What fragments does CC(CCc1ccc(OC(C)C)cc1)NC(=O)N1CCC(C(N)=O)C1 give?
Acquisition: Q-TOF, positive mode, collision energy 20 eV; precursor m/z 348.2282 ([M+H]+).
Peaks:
mz: 115.0872,348.2289,98.0605,141.0664,158.0928,149.0964,86.0605,331.2018
relative abundance: 100,37,12,11,6,5,4,3
